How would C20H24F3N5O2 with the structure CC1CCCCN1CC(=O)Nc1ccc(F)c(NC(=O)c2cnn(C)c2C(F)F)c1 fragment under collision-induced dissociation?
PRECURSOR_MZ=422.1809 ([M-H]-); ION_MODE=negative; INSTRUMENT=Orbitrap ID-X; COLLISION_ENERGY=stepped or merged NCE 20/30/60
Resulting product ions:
peak_list = [
    (422.1832, 100, "C20H23F3N5O2-"),
    (402.1752, 86, "C20H22F2N5O2-"),
    (263.0750, 24, "C12H9F2N4O-"),
    (382.1684, 22, "C20H21FN5O2-"),
    (269.0482, 20, "C13H6FN4O2-"),
    (249.0419, 19),
    (290.1312, 16, "C15H17FN3O2-"),
    (274.1360, 16, "C15H17FN3O-"),
    (135.0362, 12, "C7H4FN2-"),
    (242.0610, 12),
    (223.0625, 12),
    (151.0310, 12, "C7H4FN2O-")
]
